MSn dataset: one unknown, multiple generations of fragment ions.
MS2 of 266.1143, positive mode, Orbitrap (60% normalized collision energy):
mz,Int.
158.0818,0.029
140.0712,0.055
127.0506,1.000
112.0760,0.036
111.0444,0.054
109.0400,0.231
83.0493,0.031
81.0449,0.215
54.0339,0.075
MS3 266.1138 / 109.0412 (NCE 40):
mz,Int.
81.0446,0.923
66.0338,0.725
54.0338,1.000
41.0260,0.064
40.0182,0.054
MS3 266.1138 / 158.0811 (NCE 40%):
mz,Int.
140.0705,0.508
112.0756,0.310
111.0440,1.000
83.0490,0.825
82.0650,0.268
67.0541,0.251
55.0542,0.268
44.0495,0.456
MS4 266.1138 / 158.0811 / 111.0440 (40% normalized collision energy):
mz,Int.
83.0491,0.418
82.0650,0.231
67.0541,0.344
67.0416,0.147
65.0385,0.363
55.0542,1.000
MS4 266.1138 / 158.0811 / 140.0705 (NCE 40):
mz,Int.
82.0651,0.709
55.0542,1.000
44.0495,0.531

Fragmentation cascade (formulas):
C12H16N3O4+, minus C5H4N2O gives C7H12NO3+, minus CH5NO gives C6H7O2+
C12H16N3O4+, minus C5H4N2O gives C7H12NO3+, minus H2O gives C7H10NO2+
Question: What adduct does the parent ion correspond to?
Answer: [M+H]+
Question: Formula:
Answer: C12H15N3O4
Question: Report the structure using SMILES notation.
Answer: Cc1nc(C(=O)N2CC3COCC3(C(=O)O)C2)c[nH]1
